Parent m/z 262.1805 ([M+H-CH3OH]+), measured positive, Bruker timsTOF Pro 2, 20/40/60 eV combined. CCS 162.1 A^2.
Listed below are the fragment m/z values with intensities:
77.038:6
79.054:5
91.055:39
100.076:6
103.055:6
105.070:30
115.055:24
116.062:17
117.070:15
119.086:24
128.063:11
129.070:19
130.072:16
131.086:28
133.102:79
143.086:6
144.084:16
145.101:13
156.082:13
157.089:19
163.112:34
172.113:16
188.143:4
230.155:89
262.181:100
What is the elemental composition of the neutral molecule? C17H27NO3. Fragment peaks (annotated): 230.155 C15H20NO+; 163.112 C11H15O+; 133.102 C10H13+; 105.070 C8H9+; 91.055 C7H7+. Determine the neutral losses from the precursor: CH4O (methanol) to 230.155. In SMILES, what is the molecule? Cc1ccc(C)cc1C1CN(CC(OC)OC)C(C)CO1. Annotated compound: 4-(2,2-dimethoxyethyl)-2-(2,5-dimethylphenyl)-5-methylmorpholine.
